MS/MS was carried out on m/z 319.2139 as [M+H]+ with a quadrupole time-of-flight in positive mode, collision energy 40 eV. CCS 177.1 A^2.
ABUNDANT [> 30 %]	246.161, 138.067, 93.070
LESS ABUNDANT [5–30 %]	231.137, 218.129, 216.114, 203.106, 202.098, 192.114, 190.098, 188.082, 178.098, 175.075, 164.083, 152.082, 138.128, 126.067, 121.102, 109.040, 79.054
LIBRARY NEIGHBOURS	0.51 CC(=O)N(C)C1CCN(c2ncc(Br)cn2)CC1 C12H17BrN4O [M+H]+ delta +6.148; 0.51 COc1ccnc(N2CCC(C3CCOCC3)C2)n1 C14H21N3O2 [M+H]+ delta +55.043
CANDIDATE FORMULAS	C14H27FN4O3 (-0.3 ppm), C17H26N4O2 (+3.3 ppm), C10H23FN10O (+8.1 ppm), C14H27F5N2 (-8.9 ppm); 14 CHNOPSFCl formulas within 10 ppm
FORMULA	C17H26N4O2
SMILES	CCC(=O)NC1C2CCCN(c3nccc(OC)n3)C2C1(C)C
